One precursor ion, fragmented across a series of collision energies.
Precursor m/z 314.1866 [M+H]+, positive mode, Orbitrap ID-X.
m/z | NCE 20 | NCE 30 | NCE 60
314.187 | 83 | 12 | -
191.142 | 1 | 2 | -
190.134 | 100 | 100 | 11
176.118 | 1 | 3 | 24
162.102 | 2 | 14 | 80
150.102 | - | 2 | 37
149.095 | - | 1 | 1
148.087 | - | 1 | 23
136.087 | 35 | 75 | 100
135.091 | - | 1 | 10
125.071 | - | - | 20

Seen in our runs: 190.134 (C11H16N3+) tops the low-energy scan, 136.087 (C7H10N3+) tops the high-energy scan.
- Note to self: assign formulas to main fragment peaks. 190.134 C11H16N3+, 176.118 C10H14N3+, 162.102 C9H12N3+, 150.102 C8H12N3+, 148.087 C8H10N3+, 136.087 C7H10N3+, 135.091 C8H11N2+
- Give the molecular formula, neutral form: C18H23N3O2
- Can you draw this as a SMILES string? C1CN(c2ncc(C)c(C)n2)CCC1Oc1ccc(OC)cc1
